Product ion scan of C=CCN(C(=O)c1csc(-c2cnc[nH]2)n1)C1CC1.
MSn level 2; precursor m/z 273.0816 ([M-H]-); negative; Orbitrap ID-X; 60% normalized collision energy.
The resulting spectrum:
92.0249 100
116.0249 20
149.0047 12 C6H3N3S-
65.0140 3 C3HN2-
56.9799 3
150.0126 3 C6H4N3S-
67.0297 2 C3H3N2-
176.0282 2
